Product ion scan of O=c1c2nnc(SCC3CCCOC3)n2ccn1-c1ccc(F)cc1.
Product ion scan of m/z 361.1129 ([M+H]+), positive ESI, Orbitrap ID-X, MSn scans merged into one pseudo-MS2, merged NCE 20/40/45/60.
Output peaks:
strong (>30%): 263.040 361.112 205.065 176.062 150.059
medium (5-30%): 122.040 81.070 177.070
